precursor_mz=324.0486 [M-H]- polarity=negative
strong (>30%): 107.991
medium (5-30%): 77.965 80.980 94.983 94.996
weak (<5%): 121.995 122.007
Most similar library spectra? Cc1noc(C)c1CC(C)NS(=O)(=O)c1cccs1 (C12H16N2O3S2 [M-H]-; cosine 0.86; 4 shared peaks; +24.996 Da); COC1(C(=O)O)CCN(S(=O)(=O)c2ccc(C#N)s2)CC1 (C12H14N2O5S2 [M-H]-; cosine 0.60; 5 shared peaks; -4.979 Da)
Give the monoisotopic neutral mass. 325.0555
Candidate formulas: C13H15N3O3S2 (+1.2 ppm), C10H13F2N3O5S (+4.5 ppm), C7H18Cl2FN5O2S (+5.1 ppm), C12H10F2N5O2P (+5.7 ppm); 82 CHNOPSFCl formulas within 10 ppm
Chemical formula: C13H15N3O3S2
Give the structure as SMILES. C(C)(Cc1c(C)noc1C)NS(=O)(=O)c1ccc(C#N)s1
Instrument: Bruker timsTOF Pro 2
Collision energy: 60 eV
CCS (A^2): 167.6
